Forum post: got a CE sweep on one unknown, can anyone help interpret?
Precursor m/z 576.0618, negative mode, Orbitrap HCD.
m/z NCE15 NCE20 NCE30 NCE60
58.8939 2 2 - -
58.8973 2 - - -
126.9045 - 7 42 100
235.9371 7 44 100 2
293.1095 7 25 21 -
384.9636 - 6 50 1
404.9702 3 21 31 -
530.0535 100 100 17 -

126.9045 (I-) becomes the base peak at high energy, while 530.0535 (C21H20F3IN3O2-) holds that role at low energy.
ADDUCT: [M+HCOO]-
FORMULA: C21H21F3IN3O2
NAME: Cobimetinib
SMILES: c1(Nc2ccc(I)cc2F)c(C(=O)N2CC(O)(C3CCCCN3)C2)ccc(F)c1F
